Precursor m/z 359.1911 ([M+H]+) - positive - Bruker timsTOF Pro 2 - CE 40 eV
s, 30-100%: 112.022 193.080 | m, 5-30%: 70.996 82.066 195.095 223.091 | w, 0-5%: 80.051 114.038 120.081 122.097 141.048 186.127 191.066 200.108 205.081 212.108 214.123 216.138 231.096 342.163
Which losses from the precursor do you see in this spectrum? H3N (ammonia) to 342.163. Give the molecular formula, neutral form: C19H26N4OS. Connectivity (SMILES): Cc1cc(CN)cc(NC(=O)C2CCN(Cc3csc(C)n3)CC2)c1.
